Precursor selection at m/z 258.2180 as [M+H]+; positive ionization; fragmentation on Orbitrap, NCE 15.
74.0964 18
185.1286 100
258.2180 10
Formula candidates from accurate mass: C13H27N3O2 (+1.5 ppm). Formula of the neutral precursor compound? C13H27N3O2. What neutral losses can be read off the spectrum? C4H11N (diethylamine) to 185.1286. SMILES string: CCN(CC)C(=O)NCC1(COC)CCNCC1.
